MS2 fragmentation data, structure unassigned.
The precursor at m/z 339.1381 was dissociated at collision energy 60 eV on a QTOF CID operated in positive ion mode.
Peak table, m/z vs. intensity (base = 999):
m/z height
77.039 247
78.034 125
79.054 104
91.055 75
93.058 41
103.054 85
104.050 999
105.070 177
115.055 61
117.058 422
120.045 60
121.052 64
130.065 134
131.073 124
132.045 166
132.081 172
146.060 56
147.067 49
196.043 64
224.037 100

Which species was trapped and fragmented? [M+H]+. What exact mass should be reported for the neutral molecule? 338.1300. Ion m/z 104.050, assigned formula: C7H6N+. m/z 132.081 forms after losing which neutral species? C7H13NO4S. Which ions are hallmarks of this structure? 77.039 = phenyl. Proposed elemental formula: C16H22N2O4S. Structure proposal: CC1CN(C(=O)c2cccc(N3CCCS3(=O)=O)c2)C(C)CO1.
